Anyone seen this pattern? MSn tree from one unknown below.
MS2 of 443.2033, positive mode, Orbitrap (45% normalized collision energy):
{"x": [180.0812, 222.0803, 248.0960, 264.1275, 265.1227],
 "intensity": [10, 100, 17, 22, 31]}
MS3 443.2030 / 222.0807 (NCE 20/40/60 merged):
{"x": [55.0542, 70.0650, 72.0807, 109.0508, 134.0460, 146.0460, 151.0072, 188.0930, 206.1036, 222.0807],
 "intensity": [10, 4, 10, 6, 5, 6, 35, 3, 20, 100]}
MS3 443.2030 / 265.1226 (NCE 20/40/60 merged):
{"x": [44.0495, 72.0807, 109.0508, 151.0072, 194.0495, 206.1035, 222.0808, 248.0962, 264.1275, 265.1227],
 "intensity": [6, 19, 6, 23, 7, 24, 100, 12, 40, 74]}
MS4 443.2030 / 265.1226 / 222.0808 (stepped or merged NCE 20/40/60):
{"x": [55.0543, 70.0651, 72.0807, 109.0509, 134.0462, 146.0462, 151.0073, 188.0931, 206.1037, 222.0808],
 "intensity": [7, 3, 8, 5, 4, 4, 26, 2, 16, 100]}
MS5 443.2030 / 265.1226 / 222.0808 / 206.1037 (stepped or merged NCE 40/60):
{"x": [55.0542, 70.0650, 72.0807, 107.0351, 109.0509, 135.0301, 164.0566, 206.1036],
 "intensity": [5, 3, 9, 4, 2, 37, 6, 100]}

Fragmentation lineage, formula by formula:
C22H28FN6OS+, minus C13H16FNO gives C9H12N5S+
C22H28FN6OS+, minus C11H11FO gives C11H17N6S+, minus C2H5N gives C9H12N5S+
adduct	[M+H]+
formula	C22H27FN6OS
smiles	c12nc(SC(C)C)nc(N3CCCC3)c1cnn2CCNC(=O)Cc1ccc(F)cc1
